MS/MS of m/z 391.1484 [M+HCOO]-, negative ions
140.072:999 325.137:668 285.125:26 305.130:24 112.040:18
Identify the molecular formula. C16H21F3N2O3. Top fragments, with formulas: 325.137 C16H19F2N2O3-, 140.072 C7H10NO2-. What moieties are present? alcohol, methoxy, urea, benzene ring, trifluoromethyl. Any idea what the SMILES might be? COc1ccc(C(NC(=O)NCCC2(O)CCC2)C(F)(F)F)cc1. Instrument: Bruker timsTOF Pro 2. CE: 20 eV. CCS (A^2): 186.3.
